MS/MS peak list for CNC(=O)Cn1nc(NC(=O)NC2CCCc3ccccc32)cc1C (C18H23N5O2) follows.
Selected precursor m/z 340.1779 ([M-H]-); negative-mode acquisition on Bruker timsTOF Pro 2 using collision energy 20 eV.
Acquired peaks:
167.0939 100
340.1780 22
193.0732 17
110.0725 5
108.0570 3
